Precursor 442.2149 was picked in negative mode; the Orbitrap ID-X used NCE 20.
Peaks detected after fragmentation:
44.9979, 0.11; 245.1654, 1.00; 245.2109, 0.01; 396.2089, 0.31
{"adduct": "[M+HCOO]-", "formula": "C23H28FN3O2", "smiles": "Cc1ccc(CNC(=O)C2(C)CCN(C(=O)Nc3ccc(C)c(F)c3)CC2)cc1", "name": "N1-(3-FLUORO-4-METHYLPHENYL)-4-METHYL-N4-[(4-METHYLPHENYL)METHYL]PIPERIDINE-1,4-DICARBOXAMIDE"}
